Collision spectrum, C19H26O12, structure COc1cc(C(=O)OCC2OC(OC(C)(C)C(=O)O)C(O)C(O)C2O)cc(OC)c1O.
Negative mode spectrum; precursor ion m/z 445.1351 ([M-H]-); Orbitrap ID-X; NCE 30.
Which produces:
M/Z;int;Annotation
44.9980;3;CHO2-
59.0137;3;C2H3O2-
71.0137;3;C3H3O2-
85.0293;8;C4H5O2-
103.0399;26;C4H7O3-
153.0557;5;C8H9O3-
183.0296;3;C8H7O5-
197.0450;100;C9H9O5-
211.0606;11;C10H11O5-
239.0552;60;C11H11O6-
247.0813;4;C10H15O7-
265.0916;48;C10H17O8-
269.0654;10;C12H13O7-
299.0757;26;C13H15O8-
341.0855;7;C15H17O9-
445.1331;21;C19H25O12-
